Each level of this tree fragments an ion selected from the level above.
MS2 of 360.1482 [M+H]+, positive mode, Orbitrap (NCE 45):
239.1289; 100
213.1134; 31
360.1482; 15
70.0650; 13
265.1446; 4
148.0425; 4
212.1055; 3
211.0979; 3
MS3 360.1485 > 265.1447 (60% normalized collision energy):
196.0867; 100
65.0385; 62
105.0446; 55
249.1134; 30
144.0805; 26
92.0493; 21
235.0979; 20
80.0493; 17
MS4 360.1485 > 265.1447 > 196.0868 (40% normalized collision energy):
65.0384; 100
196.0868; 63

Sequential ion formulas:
C17H22N5O2S+ -(CH5NO2S)-> C16H17N4+ -(C4H7N)-> C12H10N3+
1. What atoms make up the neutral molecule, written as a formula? C17H21N5O2S
2. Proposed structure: CS(=O)(=O)NC1CC(Nc2nc(-c3cccnc3)nc3c2CCC3)C1
